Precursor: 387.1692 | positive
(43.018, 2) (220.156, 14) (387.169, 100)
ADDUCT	[M+H]+
NEUTRAL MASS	386.1622
CANDIDATE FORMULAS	C19H23ClN6O (-0.7 ppm), C10H27N8O4PS (+1.5 ppm), C16H32ClFN2OS2 (-2.4 ppm), C18H27ClN2O5 (+2.8 ppm), C18H36Cl2S2 (-4.2 ppm); 53 CHNOPSFCl formulas within 5 ppm
FORMULA	C19H23ClN6O
NAME	N-(4-CHLORO-2-METHYLPHENYL)-4-{2-METHYL-2H,3H-IMIDAZO[1,2-C]PYRIMIDIN-7-YL}PIPERAZINE-1-CARBOXAMIDE
SMILES	Cc1cc(Cl)ccc1NC(=O)N1CCN(C2=CC3=NC(C)CN3C=N2)CC1
INSTRUMENT	Orbitrap ID-X
COLLISION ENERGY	NCE 20%
